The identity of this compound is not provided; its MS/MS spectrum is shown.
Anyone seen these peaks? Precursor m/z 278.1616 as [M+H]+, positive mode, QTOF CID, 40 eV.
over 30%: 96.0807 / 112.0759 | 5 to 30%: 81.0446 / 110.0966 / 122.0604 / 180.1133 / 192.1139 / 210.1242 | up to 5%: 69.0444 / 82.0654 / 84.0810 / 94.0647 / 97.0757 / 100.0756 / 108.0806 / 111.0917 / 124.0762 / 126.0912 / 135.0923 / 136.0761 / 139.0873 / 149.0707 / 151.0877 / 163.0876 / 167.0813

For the [M+H]+ case the neutral comes to 278.1616 - 1.0073 = 277.1543 Da.
Mass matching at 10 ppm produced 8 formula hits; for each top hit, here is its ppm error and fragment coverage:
C13H19N5O2 +1.6 ppm, 100%
C10H20FN5O3 -2.5 ppm, 78%
C11H24N3O3P -4.3 ppm, 78%
C8H20ClN9 +4.7 ppm, 99%
Spectrum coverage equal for C13H19N5O2 and C8H20ClN9. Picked C13H19N5O2, +1.6 ppm, RDBE 7.
Here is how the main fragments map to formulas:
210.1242 C10H16N3O2+, loss of C3H4N2
192.1139 C10H14N3O+, loss of C3H6N2O
180.1133 C9H14N3O+, loss of C4H6N2O
122.0604 C7H8NO+, loss of C6H12N4O
112.0759 C6H10NO+, loss of C7H10N4O
111.0917 C6H11N2+, loss of C7H9N3O2
110.0966 C7H12N+, loss of C6H8N4O2
96.0807 C6H10N+, loss of C7H10N4O2
81.0446 C4H5N2+, loss of C9H15N3O2
Substructure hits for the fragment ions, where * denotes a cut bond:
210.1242 *CN1CCCC(O)(Cc2nc(C)no2)C1
192.1139 *CC1(O)CCCN(Cc2ncc[nH]2)C1
180.1133 *C1(O)CCCN(Cc2ncc[nH]2)C1
81.0446 *Cc1ncc[nH]1
Answer: C13H19N5O2, Cc1noc(CC2(O)CCCN(Cc3ncc[nH]3)C2)n1
